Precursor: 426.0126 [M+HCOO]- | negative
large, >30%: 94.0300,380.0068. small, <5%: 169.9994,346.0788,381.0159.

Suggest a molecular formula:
C15H16BrN3O2S
Q: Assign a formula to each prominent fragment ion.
380.0068 C15H15BrN3O2S-, 94.0300 C5H4NO-
Structure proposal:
O=C(NCc1cc(Br)cs1)N1CCC(Oc2ccncc2)C1
Structure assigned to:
(3R)-N-[(4-bromothiophen-2-yl)methyl]-3-(pyridin-4-yloxy)pyrrolidine-1-carboxamide
Instrument:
Bruker timsTOF Pro 2
Collision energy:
20 eV
CCS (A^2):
193.9
